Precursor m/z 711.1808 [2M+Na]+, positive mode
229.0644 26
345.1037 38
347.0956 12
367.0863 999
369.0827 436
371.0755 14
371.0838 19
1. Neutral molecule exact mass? 344.0961
2. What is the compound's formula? C15H21ClN2O3S
3. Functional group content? amide, benzene ring, aryl chloride
4. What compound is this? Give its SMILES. CC(NC(=O)CS(=O)C(C)c1ccccc1Cl)C(=O)N(C)C
5. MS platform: Bruker timsTOF Pro 2
6. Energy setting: 20 eV
7. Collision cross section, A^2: 255.8
